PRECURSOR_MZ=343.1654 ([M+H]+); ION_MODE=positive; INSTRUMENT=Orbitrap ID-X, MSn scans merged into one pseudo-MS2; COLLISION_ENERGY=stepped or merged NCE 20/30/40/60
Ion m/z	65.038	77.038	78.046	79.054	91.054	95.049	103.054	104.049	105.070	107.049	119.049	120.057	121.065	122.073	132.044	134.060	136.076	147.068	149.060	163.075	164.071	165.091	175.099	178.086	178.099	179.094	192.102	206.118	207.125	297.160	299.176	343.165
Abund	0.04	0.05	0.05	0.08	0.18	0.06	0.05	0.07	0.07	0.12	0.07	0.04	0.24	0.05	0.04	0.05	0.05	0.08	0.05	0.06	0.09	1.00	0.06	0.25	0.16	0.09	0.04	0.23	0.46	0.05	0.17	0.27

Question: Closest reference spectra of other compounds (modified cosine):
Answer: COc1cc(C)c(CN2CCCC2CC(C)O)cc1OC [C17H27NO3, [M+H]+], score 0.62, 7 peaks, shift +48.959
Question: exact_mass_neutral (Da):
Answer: 342.1580
Question: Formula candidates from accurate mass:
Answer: C19H22N2O4 (+0.5 ppm), C14H23ClN6O2 (+3.0 ppm), C13H31N2O2PS2 (+4.9 ppm); 29 CHNOPSFCl formulas within 5 ppm
Question: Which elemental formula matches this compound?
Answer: C19H22N2O4
Question: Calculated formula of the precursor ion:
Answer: C19H23N2O4+
Question: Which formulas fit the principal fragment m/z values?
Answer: 207.125 C12H17NO2+; 206.118 C12H16NO2+; 178.086 C10H12NO2+; 165.091 C10H13O2+; 121.065 C8H9O+
Question: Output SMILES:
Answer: COc1cc2c(cc1OC)CCN(C(C(=O)O)c1cccnc1)CC2
